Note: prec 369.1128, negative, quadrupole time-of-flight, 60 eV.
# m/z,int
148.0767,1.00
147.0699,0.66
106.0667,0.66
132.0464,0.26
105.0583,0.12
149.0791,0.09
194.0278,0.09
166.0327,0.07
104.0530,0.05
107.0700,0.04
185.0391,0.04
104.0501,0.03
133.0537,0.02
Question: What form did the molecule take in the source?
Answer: [M-H]-
Question: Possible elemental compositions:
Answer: C13H24Cl2F4N2O (-0.3 ppm), C16H22N2O6S (+0.6 ppm), C13H20F6O5 (-3.8 ppm), C12H24ClFN6S2 (+6.6 ppm), C13H24Cl2N4O4 (+7.1 ppm); 122 CHNOPSFCl formulas within 10 ppm
Question: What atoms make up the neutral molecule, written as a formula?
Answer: C16H22N2O6S
Question: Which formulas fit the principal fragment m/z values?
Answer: 148.0767 C9H10NO-; 147.0699 C9H9NO-; 106.0667 C7H8N-
Question: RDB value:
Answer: 7
Question: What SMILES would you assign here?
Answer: N1(S(=O)(=O)c2cc(NC(C)=O)ccc2C)CCCC1(COC)C(=O)O
